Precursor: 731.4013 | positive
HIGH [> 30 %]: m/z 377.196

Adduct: [2M+Na]+
Chemical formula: C20H26N4O2
RDB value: 10
MS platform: Bruker timsTOF Pro 2
Which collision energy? 40 eV
CCS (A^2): 277.9
